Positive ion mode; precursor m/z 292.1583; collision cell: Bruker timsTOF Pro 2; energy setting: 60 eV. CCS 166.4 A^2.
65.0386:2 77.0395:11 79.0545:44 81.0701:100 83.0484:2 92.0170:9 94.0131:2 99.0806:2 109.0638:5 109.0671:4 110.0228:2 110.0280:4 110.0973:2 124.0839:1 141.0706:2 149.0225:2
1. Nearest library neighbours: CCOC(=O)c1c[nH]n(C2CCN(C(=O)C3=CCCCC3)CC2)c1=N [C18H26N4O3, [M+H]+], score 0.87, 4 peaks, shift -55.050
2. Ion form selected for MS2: [M+H]+
3. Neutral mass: 291.1504
4. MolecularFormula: C13H25NO4S
5. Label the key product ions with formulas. 110.0280 C2H8NO2S+; 109.0638 C7H9O+; 92.0170 C2H6NOS+; 81.0701 C6H9+; 79.0545 C6H7+
6. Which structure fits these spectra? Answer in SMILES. O=S(=O)(CCNC(=O)C1(O)CCCCC1)C(C)(C)C
